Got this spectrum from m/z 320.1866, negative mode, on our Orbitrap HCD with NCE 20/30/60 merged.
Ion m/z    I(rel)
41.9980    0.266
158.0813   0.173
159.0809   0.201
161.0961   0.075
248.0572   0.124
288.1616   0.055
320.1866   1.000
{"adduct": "[M-H]-", "formula": "C18H27NO4", "fragments": "159.0809 C11H11O-, 158.0813 C7H12NO3-, 41.9980 CNO-", "groups": "amide; alcohol; methoxy; benzene ring", "smiles": "COCCC(C)(O)CNC(=O)C1(c2ccccc2)CCOCC1"}
